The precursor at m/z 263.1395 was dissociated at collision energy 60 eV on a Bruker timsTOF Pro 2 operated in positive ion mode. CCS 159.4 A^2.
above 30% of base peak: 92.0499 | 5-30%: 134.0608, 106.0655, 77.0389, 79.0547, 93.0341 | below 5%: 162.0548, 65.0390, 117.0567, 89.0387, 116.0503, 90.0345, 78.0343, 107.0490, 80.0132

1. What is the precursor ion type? [M+H]+
2. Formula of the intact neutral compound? C14H18N2O3
3. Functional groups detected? amide; benzene ring; morpholine
4. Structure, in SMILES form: CC(=O)Nc1cccc(C(=O)N2CCOC(C)C2)c1
